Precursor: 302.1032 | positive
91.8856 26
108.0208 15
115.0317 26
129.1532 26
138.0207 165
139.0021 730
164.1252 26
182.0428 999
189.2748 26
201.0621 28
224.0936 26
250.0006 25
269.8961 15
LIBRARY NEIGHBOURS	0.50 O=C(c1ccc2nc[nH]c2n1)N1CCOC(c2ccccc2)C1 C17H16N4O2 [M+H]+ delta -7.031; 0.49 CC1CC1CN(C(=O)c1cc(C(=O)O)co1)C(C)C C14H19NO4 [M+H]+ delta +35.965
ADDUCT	[M+H]+
NEUTRAL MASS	301.0950
CANDIDATE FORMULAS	C16H15NO5 (+3.0 ppm), C11H15F4NO4 (+7.3 ppm), C11H21F2NO2S2 (-7.5 ppm), C16H16ClN3O (-7.5 ppm); 37 CHNOPSFCl formulas within 10 ppm
FORMULA	C16H15NO5
FRAGMENTS	182.0428 C8H8NO4+, 139.0021 C6H3O4+
RDBE	10
SMILES	O=C(O)c1coc(C(=O)N2CCOCC2c2ccccc2)c1
INSTRUMENT	Bruker timsTOF Pro 2
COLLISION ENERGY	stepped 20/40/60 eV
CCS	244.7
